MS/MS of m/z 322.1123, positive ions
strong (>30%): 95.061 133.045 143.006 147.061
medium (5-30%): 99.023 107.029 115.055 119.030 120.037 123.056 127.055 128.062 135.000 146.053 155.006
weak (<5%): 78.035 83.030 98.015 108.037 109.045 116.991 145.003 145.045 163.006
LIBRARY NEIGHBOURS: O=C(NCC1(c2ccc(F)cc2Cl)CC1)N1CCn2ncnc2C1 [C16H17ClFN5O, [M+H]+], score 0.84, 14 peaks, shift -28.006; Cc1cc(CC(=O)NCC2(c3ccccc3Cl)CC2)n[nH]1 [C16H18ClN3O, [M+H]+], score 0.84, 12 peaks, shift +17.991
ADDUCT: [M+H]+
NEUTRAL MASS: 321.1044
FORMULA: C16H17ClFN3O
SMILES: Cc1cc(CC(=O)NCC2(c3ccc(F)cc3Cl)CC2)n[nH]1
INSTRUMENT: Bruker timsTOF Pro 2
COLLISION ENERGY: 60 eV
CCS: 172.9
